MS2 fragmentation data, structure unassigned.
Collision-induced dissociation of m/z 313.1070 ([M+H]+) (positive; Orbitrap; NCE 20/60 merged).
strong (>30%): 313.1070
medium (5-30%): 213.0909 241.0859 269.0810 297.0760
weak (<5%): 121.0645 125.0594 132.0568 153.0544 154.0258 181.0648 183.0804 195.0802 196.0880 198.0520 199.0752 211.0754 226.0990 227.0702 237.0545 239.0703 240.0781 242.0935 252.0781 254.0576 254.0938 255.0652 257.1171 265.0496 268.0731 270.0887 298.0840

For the [M+H]+ case the neutral comes to 313.1070 - 1.0073 = 312.0997 Da.
Of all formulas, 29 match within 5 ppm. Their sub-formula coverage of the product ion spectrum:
C18H16O5 -0.2 ppm, 99%
C9H18FN4O5P -0.5 ppm, 98%
C16H18F2O2S +0.5 ppm, 94%
C8H14F2N6O5 +1.1 ppm, 95%
Rather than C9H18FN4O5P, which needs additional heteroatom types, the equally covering C18H16O5 is selected (-0.2 ppm, RDBE 11).
Major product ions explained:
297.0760 C17H13O5+, loss of CH4
269.0810 C16H13O4+, loss of C2H4O
255.0652 C15H11O4+, loss of C3H6O
252.0781 C16H12O3+, loss of C2H5O2
241.0859 C15H13O3+, loss of C3H4O2
239.0703 C15H11O3+, loss of C3H6O2 (methyl acetate or propionic acid)
To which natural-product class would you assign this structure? Shikimates and Phenylpropanoids; Isoflavonoids
Found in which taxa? Myroxylon peruiferum
Result: 4',6,7-Trimethoxyisoflavone | C18H16O5 | COc1ccc(-c2coc3cc(OC)c(OC)cc3c2=O)cc1
